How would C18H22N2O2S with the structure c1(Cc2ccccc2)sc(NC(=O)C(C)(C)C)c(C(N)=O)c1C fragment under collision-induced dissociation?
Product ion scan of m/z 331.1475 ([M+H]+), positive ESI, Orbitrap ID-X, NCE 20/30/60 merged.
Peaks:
57.070;60 230.063;8 314.121;100
